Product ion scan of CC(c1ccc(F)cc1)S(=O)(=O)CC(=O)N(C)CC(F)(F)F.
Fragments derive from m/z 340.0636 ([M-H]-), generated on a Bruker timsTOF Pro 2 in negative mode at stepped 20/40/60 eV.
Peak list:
103.957 14 C2O3S-
112.020 18 C5H3FNO-
113.028 31
176.990 15 C5H4FNO3S-
187.024 47 C8H8FO2S-
211.023 7
227.019 19 C10H8FO3S-
236.088 7
300.051 92 C13H12F2NO3S-
320.057 100 C13H13F3NO3S-
CCS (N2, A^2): 167.4
